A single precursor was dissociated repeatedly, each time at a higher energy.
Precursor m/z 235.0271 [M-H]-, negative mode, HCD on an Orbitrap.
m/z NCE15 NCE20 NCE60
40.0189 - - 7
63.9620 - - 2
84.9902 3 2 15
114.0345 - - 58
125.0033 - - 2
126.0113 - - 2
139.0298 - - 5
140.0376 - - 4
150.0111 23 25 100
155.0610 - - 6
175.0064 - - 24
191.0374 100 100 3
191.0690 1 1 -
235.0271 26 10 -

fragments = 191.0374 C10H8ClN2-, 175.0064 C9H4ClN2-
formula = C11H9ClN2O2
smiles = c1(C)nn(-c2ccc(Cl)cc2)cc1C(=O)O
